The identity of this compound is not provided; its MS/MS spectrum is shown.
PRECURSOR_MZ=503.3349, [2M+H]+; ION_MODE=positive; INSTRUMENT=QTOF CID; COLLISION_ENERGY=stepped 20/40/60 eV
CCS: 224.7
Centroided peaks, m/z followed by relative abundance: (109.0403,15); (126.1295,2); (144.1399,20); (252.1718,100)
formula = C13H21N3O2
smiles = Cc1[nH]ncc1C(=O)N1CCC(CO)(C(C)C)C1
